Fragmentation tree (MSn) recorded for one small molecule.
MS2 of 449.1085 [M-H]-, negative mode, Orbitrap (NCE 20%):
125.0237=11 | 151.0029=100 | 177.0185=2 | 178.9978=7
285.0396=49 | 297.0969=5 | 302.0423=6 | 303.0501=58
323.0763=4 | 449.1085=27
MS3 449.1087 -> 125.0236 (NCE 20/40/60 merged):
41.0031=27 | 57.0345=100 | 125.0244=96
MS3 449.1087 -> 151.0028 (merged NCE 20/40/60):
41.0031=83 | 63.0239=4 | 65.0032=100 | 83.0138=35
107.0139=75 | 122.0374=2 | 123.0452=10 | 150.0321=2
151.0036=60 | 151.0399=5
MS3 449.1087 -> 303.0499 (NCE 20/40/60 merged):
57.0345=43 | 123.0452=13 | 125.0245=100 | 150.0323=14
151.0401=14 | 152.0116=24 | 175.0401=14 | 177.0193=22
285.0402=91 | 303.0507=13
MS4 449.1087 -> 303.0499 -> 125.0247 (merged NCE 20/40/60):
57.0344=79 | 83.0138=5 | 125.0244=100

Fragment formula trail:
C21H21O11- -(C15H16O8)-> C6H5O3-
C21H21O11- -(C14H18O7)-> C7H3O4-
C21H21O11- -(C6H10O4)-> C15H11O7- -(C9H6O4)-> C6H5O3-
formula	C21H22O11
np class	Shikimates and Phenylpropanoids / Flavonoids
smiles	CC1OC(OC2C(=O)c3c(O)cc(O)cc3OC2c2ccc(O)c(O)c2)C(O)C(O)C1O
